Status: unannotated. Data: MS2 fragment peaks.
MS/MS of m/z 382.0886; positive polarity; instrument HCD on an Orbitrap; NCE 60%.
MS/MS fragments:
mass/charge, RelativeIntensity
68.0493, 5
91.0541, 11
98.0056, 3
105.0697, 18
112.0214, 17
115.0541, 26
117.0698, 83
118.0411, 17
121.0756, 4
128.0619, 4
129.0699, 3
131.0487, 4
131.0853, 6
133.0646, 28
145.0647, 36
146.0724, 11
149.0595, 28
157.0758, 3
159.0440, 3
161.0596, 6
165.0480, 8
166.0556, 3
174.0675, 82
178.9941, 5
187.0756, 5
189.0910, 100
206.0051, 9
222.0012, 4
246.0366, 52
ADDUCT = [M+H]+
FORMULA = C16H19N3O4S2
SMILES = NS(=O)(=O)c1sc(N2CCCC2c2ccc3c(c2)OCCO3)nc1C
